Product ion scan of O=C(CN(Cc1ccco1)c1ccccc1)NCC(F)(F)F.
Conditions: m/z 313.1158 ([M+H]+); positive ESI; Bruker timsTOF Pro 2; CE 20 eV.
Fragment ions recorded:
strong (>30%): 81.0346 295.1063 [C15H14F3N2O+]
medium (5-30%): 130.0660 168.0816 186.0924 257.0907 269.0906
CCS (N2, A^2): 165.8
